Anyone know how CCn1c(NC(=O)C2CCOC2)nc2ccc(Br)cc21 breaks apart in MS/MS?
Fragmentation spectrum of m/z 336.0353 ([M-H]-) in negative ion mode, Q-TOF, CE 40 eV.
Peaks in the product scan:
209.9672 100 C7H5BrN3-
277.9943 24 C11H9BrN3O-
235.9465 15 C8H3BrN3O-
308.0043 10 C12H11BrN3O2-
237.9989 9 C9H9BrN3-
336.0362 9 C14H15BrN3O2-
78.9188 5 Br-
306.0246 5 C13H13BrN3O-
Collision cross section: 172.3
